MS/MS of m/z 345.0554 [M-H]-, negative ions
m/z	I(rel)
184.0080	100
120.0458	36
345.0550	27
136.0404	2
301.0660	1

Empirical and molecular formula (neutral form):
C16H14N2O5S
Name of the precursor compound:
1-(3-carbamoylbenzenesulfonyl)-2,3-dihydro-1H-indole-2-carboxylic acid
Give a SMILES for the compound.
NC(=O)c1cccc(S(=O)(=O)N2c3ccccc3CC2C(=O)O)c1
Instrument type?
Bruker timsTOF Pro 2
Which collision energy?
stepped 20/40/60 eV
Collision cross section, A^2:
172.9
